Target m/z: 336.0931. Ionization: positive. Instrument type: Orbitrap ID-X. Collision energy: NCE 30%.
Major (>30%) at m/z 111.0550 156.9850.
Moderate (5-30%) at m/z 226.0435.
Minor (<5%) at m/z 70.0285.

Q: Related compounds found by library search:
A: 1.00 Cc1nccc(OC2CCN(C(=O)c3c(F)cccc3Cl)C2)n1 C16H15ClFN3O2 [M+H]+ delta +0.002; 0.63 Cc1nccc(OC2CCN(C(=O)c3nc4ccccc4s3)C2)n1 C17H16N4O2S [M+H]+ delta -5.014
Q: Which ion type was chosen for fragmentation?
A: [M+H]+
Q: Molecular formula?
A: C16H18ClN3OS
Q: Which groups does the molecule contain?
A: amide; tertiary amine; aniline nitrogen; benzene ring; piperazine; thiophene; aryl chloride
Q: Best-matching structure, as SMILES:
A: CN1CCN(c2c(Cl)cccc2NC(=O)c2cccs2)CC1
